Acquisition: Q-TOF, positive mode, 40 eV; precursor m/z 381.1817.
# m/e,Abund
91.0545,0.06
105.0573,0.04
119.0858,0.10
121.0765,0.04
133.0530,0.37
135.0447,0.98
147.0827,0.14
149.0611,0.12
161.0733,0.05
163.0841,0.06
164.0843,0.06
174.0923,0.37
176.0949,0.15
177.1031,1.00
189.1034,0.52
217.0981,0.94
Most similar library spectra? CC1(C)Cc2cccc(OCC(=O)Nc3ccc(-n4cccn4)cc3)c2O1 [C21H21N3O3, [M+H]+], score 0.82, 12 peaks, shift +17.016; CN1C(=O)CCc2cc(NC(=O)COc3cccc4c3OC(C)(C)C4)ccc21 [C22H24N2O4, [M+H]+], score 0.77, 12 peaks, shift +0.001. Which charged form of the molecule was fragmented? [M+H]+. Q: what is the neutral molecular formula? C22H24N2O4. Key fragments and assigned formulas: 217.0981 C12H13N2O2+, 189.1034 C11H13N2O+, 177.1031 C10H13N2O+, 176.0949 C10H12N2O+, 174.0923 C11H12NO+, 147.0827 C10H11O+, 135.0447 C8H7O2+, 133.0530 C8H7NO+. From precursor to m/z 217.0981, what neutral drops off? C10H12O2. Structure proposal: c1cc2c(c(OCC(=O)Nc3ccc(N4CCCC4=O)cc3)c1)OC(C)(C)C2.
